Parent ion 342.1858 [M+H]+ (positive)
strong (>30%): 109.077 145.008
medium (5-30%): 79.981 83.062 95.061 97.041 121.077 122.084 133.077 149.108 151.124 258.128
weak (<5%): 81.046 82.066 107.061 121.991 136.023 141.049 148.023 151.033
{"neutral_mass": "341.1773", "candidate_formulas": "C11H22F3N7O2 (-0.5 ppm), C16H27N3O3S (+3.5 ppm), C17H20FN7 (+6.2 ppm), C9H21F6N7 (+6.6 ppm), C13H29ClFN5S (-9.1 ppm); 37 CHNOPSFCl formulas within 10 ppm", "formula": "C16H27N3O3S", "precursor_ion": "C16H28N3O3S+", "smiles": "CCN(C1CCCOC1)S(=O)(=O)c1cn(C)nc1C1CCCC1", "instrument": "Bruker timsTOF Pro 2", "collision_energy": "60 eV", "ccs": "181.9"}
